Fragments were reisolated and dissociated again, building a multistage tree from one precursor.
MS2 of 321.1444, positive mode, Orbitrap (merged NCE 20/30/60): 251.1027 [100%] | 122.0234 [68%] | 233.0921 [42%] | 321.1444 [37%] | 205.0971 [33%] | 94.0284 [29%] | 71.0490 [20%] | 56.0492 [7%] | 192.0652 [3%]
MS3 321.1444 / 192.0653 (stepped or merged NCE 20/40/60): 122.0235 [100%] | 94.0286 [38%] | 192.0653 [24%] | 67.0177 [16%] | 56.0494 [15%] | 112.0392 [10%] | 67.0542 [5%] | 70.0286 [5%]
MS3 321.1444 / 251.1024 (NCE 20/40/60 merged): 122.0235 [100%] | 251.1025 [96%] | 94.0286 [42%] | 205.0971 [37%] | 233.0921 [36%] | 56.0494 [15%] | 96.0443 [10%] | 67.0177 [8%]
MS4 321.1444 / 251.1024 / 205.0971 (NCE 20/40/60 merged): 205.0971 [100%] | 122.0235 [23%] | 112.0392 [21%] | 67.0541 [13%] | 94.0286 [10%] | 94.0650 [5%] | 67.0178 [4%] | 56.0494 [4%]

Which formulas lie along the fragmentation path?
C16H21N2O5+, minus C6H11NO2 gives C10H10NO3+
C16H21N2O5+, minus C4H6O gives C12H15N2O4+, minus CH2O2 gives C11H13N2O2+
{"adduct": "[M+H]+", "formula": "C16H20N2O5", "smiles": "O=C(O)C1CCCN(C(=O)c2ccnc(OC3CCOC3)c2)C1"}
